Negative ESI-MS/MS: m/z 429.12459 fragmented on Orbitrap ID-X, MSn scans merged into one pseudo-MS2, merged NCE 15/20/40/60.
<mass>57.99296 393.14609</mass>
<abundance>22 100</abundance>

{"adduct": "[M+Cl]-", "candidate_formulas": "C20H19FN6O2 (-0.4 ppm), C20H27FN2OS2 (+0.8 ppm), C18H28ClFO6 (-1.7 ppm); 69 CHNOPSFCl formulas within 5 ppm", "formula": "C20H19FN6O2", "precursor_ion": "C20H19ClFN6O2-", "fragments": "57.99296 CNO2-", "groups": "amide, secondary amine, benzene ring, pyridine, piperidine, pyrrolidine, pyrimidine", "smiles": "O=C(NO)c1cnc(N2CC3C(C2)C3NCc2ccc3cc(F)ccc3n2)nc1", "name": "Nanatinostat"}
